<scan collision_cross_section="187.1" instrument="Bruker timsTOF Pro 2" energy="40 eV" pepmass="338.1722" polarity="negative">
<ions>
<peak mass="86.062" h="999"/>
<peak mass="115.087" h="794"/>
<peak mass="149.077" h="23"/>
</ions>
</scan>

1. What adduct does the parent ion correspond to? [M+HCOO]-
2. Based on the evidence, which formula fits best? C15H23N3O3
3. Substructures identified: amide; methoxy; urea; benzene ring
4. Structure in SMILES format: COCc1ccc(CNC(=O)NCC(C)(C)C(N)=O)cc1
